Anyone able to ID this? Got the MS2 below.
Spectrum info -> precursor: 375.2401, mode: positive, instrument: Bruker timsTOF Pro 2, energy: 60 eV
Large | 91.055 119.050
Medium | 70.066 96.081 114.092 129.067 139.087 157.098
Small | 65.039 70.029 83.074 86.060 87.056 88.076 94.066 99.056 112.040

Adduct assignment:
[M+H]+
What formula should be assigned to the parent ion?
C20H31N4O3+
Assigned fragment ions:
157.098 C7H13N2O2+, 139.087 C7H11N2O+, 119.050 C8H7O+, 114.092 C6H12NO+, 91.055 C7H7+
Neutral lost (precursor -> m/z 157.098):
C13H18N2O
Molecular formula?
C20H30N4O3
Ring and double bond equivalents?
8
Which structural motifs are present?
amide; alcohol; tertiary amine; urea; benzene ring; piperidine; pyrrolidine
Please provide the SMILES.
Cc1ccc(C(=O)N2CCC(NC(=O)NCCN3CCC(O)C3)CC2)cc1
